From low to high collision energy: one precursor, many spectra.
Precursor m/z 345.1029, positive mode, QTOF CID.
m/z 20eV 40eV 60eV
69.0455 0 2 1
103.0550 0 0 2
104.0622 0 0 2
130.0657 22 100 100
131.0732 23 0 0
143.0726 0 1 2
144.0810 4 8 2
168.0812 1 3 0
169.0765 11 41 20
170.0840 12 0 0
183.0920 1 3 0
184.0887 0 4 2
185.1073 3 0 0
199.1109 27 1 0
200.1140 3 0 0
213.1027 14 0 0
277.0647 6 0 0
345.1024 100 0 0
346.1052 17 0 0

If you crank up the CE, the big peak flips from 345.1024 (C16H17N4O3S+) to 130.0657 (C9H8N+).
Q: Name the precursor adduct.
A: [M+H]+
Q: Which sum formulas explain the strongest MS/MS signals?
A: 169.0765 C11H9N2+; 131.0732 C9H9N+; 130.0657 C9H8N+
Q: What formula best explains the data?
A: C16H16N4O3S
Q: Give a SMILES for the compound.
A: O=S(=O)(Cc1ccon1)N1CC(n2ccnc2)Cc2ccccc21
Q: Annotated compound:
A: 3-(1H-imidazol-1-yl)-1-[(1,2-oxazol-3-yl)methanesulfonyl]-1,2,3,4-tetrahydroquinoline
